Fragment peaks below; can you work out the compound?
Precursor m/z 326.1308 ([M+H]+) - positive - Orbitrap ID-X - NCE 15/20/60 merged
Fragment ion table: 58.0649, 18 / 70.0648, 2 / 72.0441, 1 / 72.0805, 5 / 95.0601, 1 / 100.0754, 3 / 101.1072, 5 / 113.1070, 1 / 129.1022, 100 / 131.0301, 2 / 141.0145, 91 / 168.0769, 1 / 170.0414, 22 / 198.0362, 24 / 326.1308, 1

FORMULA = C15H17F2N3O3
SMILES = CC1CN(C(=O)CNC(=O)c2ccc(F)cc2F)CC(=O)N1C
